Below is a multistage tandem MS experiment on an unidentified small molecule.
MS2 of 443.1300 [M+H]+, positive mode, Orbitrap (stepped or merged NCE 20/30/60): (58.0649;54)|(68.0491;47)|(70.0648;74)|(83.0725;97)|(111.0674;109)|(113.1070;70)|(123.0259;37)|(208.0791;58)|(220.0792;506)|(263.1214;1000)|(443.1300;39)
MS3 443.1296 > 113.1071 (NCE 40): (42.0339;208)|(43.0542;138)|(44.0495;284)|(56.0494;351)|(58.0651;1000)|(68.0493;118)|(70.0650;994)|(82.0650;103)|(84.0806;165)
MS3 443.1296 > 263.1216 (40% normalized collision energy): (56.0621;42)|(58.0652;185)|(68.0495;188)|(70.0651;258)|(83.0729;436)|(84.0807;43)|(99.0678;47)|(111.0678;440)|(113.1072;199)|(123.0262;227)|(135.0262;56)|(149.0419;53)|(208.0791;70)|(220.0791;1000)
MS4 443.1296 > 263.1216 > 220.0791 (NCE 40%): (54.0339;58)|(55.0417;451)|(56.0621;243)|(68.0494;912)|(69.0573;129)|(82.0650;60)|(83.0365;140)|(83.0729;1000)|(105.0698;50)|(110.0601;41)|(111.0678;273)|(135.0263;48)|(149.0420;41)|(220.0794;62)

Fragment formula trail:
C22H24ClN4O2S+ -(C16H11ClN2O2S)-> C6H13N2+
C22H24ClN4O2S+ -(C8H5ClN2O)-> C14H19N2OS+ -(C2H5N)-> C12H14NOS+
Formula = C22H23ClN4O2S
Smiles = O=C(CSc1ccccc1)N1CCCN(Cc2nc(-c3ccc(Cl)cc3)no2)CC1
Name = 1-(4-{[3-(4-CHLOROPHENYL)-1,2,4-OXADIAZOL-5-YL]METHYL}-1,4-DIAZEPAN-1-YL)-2-(PHENYLSULFANYL)ETHAN-1-ONE
